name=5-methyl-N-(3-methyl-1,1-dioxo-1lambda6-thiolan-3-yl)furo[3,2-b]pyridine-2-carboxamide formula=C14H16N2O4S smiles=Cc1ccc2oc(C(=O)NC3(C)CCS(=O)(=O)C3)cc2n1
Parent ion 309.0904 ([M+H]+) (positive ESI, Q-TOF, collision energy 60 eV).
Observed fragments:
peak_mz,rel. int.,Annotation
77.039,39.4,
79.055,33.8,
104.050,37.5,C7H6N+
106.066,46.8,C7H8N+
118.029,9.8,C7H4NO+
120.081,13.4,
133.053,13.1,C8H7NO+
134.060,100.0,C8H8NO+
147.068,11.2,
148.076,42.6,
160.040,11.8,C9H6NO2+
177.066,23.1,C9H9N2O2+
Ion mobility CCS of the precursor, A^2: 176.4
